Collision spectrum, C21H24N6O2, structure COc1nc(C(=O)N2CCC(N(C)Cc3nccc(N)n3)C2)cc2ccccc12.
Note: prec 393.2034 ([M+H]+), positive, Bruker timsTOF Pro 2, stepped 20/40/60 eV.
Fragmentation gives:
>30% | 393.204 [C21H25N6O2+] / 186.055 [C11H8NO2+] / 158.061 [C10H8NO+] / 143.037
5-30% | 365.171 [C19H21N6O2+] / 255.113 [C15H15N2O2+] / 139.098 [C6H11N4+] / 96.056 [C4H6N3+]
